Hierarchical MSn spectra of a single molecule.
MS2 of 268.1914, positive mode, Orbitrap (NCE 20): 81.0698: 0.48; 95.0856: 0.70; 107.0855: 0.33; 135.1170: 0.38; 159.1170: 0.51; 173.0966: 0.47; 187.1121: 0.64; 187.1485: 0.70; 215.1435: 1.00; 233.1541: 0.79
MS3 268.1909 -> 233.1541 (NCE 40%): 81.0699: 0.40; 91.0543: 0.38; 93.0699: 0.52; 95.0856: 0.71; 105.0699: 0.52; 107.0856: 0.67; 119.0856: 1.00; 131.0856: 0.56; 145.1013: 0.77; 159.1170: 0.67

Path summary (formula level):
C15H26NO3+ -(H5NO)-> C15H21O2+
{"adduct": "[M+NH4]+", "formula": "C15H22O3", "smiles": "C=CC(C)(O)CCC=C(C)C1CC=C(C)C(=O)O1"}
